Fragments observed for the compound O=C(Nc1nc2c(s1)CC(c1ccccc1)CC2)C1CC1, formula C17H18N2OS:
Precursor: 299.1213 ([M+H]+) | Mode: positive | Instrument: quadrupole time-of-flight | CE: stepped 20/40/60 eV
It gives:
MZ, norm. int., ion
69.0338, 3, C4H5O+
100.0222, 4, 
127.0332, 45, C5H7N2S+
231.0955, 100, C13H15N2S+
233.0921, 6, 
281.1111, 2, C17H17N2S+
299.1218, 68, C17H19N2OS+
